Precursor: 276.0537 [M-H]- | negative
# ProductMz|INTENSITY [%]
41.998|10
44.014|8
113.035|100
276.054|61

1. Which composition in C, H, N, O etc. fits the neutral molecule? C13H12ClN3O2
2. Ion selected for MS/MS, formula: C13H11ClN3O2-
3. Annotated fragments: 113.035 C4H5N2O2-; 44.014 CH2NO-; 41.998 CNO-
4. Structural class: Azolidines / Imidazolidines
5. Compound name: Necrostatin 2
6. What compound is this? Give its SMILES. c1(Cl)cccc2c(CC3NC(=O)N(C)C3=O)c[nH]c12
7. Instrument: Orbitrap ID-X
8. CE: 20% (normalized)
